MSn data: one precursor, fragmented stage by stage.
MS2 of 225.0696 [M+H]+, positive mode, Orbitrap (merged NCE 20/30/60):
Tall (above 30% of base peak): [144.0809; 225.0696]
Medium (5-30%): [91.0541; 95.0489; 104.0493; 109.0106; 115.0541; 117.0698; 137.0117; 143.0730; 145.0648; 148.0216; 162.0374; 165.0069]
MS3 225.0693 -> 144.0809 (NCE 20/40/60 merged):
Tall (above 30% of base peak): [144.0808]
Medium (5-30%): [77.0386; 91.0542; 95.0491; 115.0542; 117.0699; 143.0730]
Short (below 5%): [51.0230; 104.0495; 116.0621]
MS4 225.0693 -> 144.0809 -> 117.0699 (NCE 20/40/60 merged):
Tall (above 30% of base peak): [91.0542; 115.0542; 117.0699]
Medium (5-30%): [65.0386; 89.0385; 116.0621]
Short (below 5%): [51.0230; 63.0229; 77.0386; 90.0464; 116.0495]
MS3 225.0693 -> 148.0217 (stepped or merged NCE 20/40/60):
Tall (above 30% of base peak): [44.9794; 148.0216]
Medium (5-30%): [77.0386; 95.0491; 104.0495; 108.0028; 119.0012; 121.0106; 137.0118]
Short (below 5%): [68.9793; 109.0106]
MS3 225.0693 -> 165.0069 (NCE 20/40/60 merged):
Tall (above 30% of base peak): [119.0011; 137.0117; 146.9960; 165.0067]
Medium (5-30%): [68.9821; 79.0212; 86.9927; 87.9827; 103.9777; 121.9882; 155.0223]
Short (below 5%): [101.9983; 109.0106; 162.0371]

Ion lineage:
C10H13N2O2S+ -(H3NO2S)-> C10H10N+ -(CHN)-> C9H9+
C10H13N2O2S+ -(C2H7NO2)-> C8H6NS+
Formula	C10H12N2O2S
Smiles	O=S1(=O)NC2CCCN2c2ccccc21
